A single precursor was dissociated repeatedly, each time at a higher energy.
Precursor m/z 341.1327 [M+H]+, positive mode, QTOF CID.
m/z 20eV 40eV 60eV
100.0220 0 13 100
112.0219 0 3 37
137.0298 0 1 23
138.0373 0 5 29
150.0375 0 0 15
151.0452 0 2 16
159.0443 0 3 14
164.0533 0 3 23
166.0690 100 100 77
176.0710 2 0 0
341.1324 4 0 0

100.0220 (C4H6NS+) becomes the base peak at high energy, while 166.0690 (C9H12NS+) holds that role at low energy.
FRAGMENTS: 166.0690 C9H12NS+, 164.0533 C9H10NS+, 159.0443 C10H7O2+, 151.0452 C8H9NS+, 150.0375 C8H8NS+, 138.0373 C7H8NS+, 137.0298 C7H7NS+, 112.0219 C5H6NS+
FORMULA: C19H20N2O2S
SMILES: C1(NC(=O)c2oc3ccccc3c2C)(c2nc(C)cs2)CCCC1
